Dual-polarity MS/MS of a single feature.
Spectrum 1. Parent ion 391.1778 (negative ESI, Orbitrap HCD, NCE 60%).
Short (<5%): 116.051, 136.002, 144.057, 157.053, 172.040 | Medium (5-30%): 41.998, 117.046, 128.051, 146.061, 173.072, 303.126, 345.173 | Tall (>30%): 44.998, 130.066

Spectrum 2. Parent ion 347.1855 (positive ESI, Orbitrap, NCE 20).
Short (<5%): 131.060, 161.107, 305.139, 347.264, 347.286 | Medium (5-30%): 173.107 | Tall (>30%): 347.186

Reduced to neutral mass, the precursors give 346.1796 from 391.1778 as [M+HCOO]-, 346.1782 from 347.1855 as [M+H]+.
1. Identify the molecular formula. C21H22N4O
2. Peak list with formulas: from the [M+HCOO]- precursor, 345.173 C21H21N4O-, 303.126 C18H15N4O-, 130.066 C9H8N-, 128.051 C9H6N-, 117.046 C7H5N2-
3. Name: 2-(1H-INDOL-3-YL)-N-{[1-(PROPAN-2-YL)-1H-1,3-BENZODIAZOL-5-YL]METHYL}ACETAMIDE
4. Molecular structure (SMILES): CC(C)n1cnc2cc(CNC(=O)Cc3c[nH]c4ccccc34)ccc21
